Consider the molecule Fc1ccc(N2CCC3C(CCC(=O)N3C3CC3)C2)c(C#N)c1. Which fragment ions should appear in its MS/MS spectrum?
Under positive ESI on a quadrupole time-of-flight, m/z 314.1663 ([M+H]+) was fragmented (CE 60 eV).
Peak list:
Intense	120.0247, 147.0358
Moderate	100.0185, 160.0434, 199.0679, 200.0750
Faint	79.0540, 134.0408, 149.0513, 173.0543, 175.0671, 185.0632, 186.0642, 187.0668, 213.0831, 215.0977
